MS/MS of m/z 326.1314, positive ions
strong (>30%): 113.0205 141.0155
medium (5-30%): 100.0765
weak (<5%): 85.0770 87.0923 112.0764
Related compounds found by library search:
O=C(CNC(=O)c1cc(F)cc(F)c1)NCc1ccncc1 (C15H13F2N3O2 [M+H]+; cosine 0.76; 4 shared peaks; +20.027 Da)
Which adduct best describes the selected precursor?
[M+H]+
Formula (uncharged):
C15H17F2N3O3
What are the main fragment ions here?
141.0155 C7H3F2O+; 113.0205 C6H3F2+; 100.0765 C5H10NO+
Deduced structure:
CN1CCN(C(=O)CNC(=O)c2ccc(F)c(F)c2)CCC1=O
Instrument:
Bruker timsTOF Pro 2
Which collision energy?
60 eV
CCS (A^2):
168.1
